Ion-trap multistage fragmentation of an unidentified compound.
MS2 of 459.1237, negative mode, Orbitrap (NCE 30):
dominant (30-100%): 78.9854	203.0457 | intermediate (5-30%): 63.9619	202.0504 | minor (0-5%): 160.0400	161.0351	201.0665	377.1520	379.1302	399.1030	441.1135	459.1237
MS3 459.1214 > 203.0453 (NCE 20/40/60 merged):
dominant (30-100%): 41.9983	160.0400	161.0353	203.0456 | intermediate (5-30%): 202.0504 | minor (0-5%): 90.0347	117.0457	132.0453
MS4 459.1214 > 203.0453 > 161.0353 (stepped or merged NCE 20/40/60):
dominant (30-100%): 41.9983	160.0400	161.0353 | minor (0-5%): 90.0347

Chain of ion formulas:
C22H23N2O7S- -(C12H16O4S)-> C10H7N2O3- -(C2H2O)-> C8H5N2O2-
adduct	[M-H]-
formula	C22H24N2O7S
class	Isoindolines
smiles	c1(OCC)cc(C(CS(C)(=O)=O)N2C(=O)c3cccc(NC(C)=O)c3C2=O)ccc1OC
name	Apremilast
